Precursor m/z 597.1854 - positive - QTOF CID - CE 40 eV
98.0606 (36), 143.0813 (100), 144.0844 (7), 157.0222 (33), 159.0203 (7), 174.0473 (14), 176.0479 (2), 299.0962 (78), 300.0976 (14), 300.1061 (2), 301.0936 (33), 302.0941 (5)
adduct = [2M+H]+
formula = C14H16ClFN2O2
smiles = CC(NC(=O)C1CCCC(=O)N1)c1cccc(Cl)c1F
name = (2R)-N-[(1R)-1-(3-chloro-2-fluorophenyl)ethyl]-6-oxopiperidine-2-carboxamide
